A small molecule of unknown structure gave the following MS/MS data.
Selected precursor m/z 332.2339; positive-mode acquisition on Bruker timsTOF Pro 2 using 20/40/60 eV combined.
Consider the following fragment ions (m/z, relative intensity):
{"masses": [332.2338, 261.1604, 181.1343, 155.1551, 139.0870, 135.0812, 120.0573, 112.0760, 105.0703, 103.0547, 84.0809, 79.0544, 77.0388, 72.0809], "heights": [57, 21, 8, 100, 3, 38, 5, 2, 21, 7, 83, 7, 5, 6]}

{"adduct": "[M+H]+", "formula": "C19H29N3O2", "smiles": "COc1ccccc1CCNC(=O)N1CCCC1CN1CCCC1"}
